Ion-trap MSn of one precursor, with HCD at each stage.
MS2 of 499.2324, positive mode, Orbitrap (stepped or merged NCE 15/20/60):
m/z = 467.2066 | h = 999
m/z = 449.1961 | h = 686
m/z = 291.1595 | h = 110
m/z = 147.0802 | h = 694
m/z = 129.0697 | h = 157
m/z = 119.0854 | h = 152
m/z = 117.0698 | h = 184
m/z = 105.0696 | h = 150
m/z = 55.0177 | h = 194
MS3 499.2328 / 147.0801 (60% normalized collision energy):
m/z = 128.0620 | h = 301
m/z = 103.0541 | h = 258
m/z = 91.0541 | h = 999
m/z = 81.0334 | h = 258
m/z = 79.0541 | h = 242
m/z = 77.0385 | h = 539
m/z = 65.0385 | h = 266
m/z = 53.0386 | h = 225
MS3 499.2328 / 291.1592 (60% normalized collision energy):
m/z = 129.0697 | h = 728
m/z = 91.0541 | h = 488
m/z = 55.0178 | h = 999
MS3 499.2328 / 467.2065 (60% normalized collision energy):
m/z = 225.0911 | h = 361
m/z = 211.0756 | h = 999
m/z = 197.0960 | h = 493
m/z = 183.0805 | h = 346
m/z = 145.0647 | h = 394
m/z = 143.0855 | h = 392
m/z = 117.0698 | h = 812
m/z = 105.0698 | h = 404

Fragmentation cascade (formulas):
C28H35O8+, minus C18H24O7 gives C10H11O+
C28H35O8+, minus C11H12O4 gives C17H23O4+
C28H35O8+, minus CH4O gives C27H31O7+
adduct: [M+H]+
formula: C28H34O8
class: Prenol lipids / Triterpenoids
np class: Terpenoids / Triterpenoids / Limonoids
smiles: c1cocc1C1CC2OC3C(O)C4C(C)(C(=O)OC)C=CC(=O)C4(C)C(CC(=O)OC)C3(C)C2=C1C
name: Deacetylnimbin
